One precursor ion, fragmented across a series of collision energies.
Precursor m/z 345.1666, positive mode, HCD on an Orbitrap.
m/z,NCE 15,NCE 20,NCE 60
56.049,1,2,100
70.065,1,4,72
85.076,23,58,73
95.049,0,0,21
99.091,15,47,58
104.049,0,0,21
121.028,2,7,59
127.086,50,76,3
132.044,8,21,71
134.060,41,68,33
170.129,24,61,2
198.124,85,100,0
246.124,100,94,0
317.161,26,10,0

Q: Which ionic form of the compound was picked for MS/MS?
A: [M+H]+
Q: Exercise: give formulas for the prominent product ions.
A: 198.124 C9H16N3O2+, 170.129 C8H16N3O+, 127.086 C6H11N2O+, 99.091 C5H11N2+, 95.049 C6H7O+, 85.076 C4H9N2+, 70.065 C4H8N+, 56.049 C3H6N+
Q: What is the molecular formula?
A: C16H20N6O3
Q: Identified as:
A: N-ethyl-4-[2-(4-oxo-3,4-dihydro-1,2,3-benzotriazin-3-yl)acetyl]piperazine-1-carboxamide
Q: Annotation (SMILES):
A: c1ccc2nnn(CC(=O)N3CCN(C(=O)NCC)CC3)c(=O)c2c1
